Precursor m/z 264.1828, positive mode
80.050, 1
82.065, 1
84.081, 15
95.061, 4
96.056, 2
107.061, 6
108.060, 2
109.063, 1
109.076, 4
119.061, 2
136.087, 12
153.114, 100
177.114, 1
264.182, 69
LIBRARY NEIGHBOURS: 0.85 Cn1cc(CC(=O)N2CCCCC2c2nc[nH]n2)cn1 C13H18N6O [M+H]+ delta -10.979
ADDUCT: [M+H]+
NEUTRAL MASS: 263.1746
FORMULA: C13H21N5O
SMILES: Cc1cc(N(C)C)nc(NC2CCCCNC2=O)n1
INSTRUMENT: Bruker timsTOF Pro 2
COLLISION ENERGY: 20/40/60 eV combined
CCS: 163.0
